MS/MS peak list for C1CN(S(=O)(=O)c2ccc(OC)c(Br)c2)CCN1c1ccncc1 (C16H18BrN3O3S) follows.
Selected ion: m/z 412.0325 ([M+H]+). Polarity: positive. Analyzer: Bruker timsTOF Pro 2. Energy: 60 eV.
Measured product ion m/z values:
79.0418 278 | 93.0576 109 | 94.0655 36 | 95.0612 25 | 107.0608 1000 |
108.0686 840 | 119.0611 30 | 121.0766 414 | 134.0716 63 | 135.0921 154 |
162.1027 177
